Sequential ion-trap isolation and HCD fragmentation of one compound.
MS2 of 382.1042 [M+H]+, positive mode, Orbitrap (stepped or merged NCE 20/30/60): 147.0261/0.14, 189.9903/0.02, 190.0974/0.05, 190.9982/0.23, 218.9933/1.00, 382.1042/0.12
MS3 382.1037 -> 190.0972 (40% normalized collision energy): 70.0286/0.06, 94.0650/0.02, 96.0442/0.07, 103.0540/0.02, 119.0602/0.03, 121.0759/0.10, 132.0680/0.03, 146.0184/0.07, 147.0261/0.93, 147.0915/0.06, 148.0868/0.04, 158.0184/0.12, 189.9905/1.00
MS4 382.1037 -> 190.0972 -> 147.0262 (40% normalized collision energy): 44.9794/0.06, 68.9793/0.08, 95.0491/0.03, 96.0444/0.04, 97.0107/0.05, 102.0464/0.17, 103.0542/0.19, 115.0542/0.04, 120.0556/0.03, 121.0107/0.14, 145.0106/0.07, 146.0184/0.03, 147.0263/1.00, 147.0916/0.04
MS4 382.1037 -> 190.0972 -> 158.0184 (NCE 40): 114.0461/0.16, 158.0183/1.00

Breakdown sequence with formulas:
C20H20N3OS2+ -(C10H8S2)-> C10H12N3O+
formula: C20H19N3OS2
name: 4,5-dihydrothieno[2,3-e][1]benzothiophen-2-yl[4-(2-pyridyl)piperazino]methanone
smiles: O=C(c1cc2c(s1)-c1ccsc1CC2)N1CCN(c2ccccn2)CC1
